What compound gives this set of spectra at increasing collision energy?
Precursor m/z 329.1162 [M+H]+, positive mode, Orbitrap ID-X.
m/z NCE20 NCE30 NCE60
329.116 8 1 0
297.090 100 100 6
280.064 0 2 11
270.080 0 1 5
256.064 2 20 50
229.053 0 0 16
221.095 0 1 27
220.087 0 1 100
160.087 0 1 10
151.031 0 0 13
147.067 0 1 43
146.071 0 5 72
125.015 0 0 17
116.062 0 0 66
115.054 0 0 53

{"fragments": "297.090 C16H14ClN4+, 280.064 C16H11ClN3+, 151.031 C9H8Cl+, 147.067 C7H7N4+, 125.015 C7H6Cl+, 116.062 C9H8+, 115.054 C9H7+", "formula": "C17H17ClN4O", "smiles": "COC(C)(CNc1ncnc2cnccc12)c1cccc(Cl)c1"}
